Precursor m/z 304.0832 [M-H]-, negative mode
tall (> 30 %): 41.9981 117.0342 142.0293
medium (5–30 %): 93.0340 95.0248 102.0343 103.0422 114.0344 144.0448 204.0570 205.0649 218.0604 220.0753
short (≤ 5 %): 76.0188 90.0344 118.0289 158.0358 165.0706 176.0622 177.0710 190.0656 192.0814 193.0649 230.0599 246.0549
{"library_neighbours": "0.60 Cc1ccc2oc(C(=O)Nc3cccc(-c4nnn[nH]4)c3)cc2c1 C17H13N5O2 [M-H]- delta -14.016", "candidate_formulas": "C11H12ClN9 (+0.2 ppm), C16H11N5O2 (-2.6 ppm), C10H22Cl2FN3S (+3.0 ppm), C11H19F4NS2 (+3.2 ppm); 22 CHNOPSFCl formulas within 5 ppm", "formula": "C16H11N5O2", "fragments": "142.0293 C9H4NO-; 117.0342 C8H5O-; 41.9981 CNO-", "groups": "amide, benzene ring, furan", "smiles": "O=C(Nc1cccc(-c2nn[nH]n2)c1)c1cc2ccccc2o1", "instrument": "Orbitrap ID-X", "collision_energy": "60% (normalized)"}
